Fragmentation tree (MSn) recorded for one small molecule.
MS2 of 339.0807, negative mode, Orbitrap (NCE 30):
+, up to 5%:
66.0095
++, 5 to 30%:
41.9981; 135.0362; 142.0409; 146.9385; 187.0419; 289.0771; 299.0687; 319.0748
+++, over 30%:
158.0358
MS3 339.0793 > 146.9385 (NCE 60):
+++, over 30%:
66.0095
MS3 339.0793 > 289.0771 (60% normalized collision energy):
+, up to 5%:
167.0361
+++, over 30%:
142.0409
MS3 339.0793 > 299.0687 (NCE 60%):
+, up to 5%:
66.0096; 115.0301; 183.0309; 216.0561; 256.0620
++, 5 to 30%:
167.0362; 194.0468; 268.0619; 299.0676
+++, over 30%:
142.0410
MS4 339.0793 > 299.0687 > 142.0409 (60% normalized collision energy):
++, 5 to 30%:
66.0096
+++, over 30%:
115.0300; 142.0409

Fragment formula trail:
C16H9F2N6O- -(F2H2)-> C16H7N6O-
Question: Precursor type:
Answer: [M-H]-
Question: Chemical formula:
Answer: C16H10F2N6O
Question: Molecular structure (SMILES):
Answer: Fc1ccccc1Nc1nc2nonc2nc1Nc1ccccc1F
